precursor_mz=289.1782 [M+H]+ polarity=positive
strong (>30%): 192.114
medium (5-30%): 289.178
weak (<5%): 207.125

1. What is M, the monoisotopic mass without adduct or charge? 288.1699
2. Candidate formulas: C13H25ClN4O (-2.7 ppm), C14H20N6O (+3.7 ppm), C8H22F2N6O3 (-4.2 ppm), C14H28N2S2 (+5.3 ppm); 15 CHNOPSFCl formulas within 10 ppm
3. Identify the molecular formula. C14H20N6O
4. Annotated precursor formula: C14H21N6O+
5. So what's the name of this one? 3-cyclopropyl-5-{1-[(1-ethyl-1H-1,2,4-triazol-5-yl)methyl]pyrrolidin-3-yl}-1,2,4-oxadiazole
6. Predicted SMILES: CCn1ncnc1CN1CCC(c2nc(C3CC3)no2)C1
7. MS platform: Bruker timsTOF Pro 2
8. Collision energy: 20 eV
9. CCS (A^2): 166.5
